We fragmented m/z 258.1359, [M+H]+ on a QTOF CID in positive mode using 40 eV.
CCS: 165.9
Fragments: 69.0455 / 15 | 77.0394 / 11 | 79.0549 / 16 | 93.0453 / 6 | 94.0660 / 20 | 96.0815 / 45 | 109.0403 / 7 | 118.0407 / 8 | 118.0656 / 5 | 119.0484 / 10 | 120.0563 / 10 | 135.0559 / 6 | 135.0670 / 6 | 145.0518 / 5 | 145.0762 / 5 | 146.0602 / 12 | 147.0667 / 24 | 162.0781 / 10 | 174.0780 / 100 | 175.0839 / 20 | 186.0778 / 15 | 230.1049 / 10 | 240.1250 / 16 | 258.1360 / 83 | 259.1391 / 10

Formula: C13H15N5O
Groups: alcohol, aniline nitrogen, pyrrolidine, imidazole, pyrimidine
Smiles: OC1CN(c2cc(-n3ccnc3)ncn2)CC12CC2
Name: 5-[6-(1H-imidazol-1-yl)pyrimidin-4-yl]-5-azaspiro[2.4]heptan-7-ol
